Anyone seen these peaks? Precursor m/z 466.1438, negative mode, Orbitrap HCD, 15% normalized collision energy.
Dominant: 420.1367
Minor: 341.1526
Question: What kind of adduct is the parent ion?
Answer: [M+HCOO]-
Question: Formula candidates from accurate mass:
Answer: C16H33Cl2NO5S (-0.1 ppm), C26H19F4N (+0.6 ppm), C23H23N3O3S (-1.0 ppm); 86 CHNOPSFCl formulas within 5 ppm
Question: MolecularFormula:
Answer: C23H23N3O3S
Question: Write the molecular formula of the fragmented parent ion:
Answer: C24H24N3O5S-
Question: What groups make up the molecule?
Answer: amide; aniline nitrogen; sulfonamide; benzene ring; pyridine
Question: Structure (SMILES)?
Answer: CS(=O)(=O)N1CCCc2cc(C(=O)Nc3ccc(Cc4ccncc4)cc3)ccc21
Question: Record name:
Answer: 1-(methylsulfonyl)-N-[4-(pyridin-4-ylmethyl)phenyl]-1,2,3,4-tetrahydroquinoline-6-carboxamide
